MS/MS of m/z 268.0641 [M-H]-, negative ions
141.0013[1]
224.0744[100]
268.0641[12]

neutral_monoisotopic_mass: 269.0722
Formulas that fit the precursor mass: C9H13F2NO6 (+1.1 ppm), C12H15NO4S (-3.0 ppm), C10H9F2N5O2 (-3.9 ppm); 9 CHNOPSFCl formulas within 5 ppm
Q: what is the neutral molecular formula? C12H15NO4S
What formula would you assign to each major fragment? 224.0744 C11H14NO2S-
Output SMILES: C1CC(C(=O)O)CN(S(=O)(=O)c2ccccc2)C1
Name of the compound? 1-(phenylsulfonyl)piperidine-3-carboxylic acid
MS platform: Orbitrap ID-X
Energy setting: NCE 20%
